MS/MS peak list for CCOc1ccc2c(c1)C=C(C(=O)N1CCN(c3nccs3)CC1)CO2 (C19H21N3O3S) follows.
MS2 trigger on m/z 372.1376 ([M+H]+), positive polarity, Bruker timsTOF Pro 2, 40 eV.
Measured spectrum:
>30% | 147.045 [C9H7O2+], 175.076 [C11H11O2+], 203.071 [C12H11O3+]
5-30% | 131.050 [C9H7O+]
<5% | 159.081 [C11H11O+]
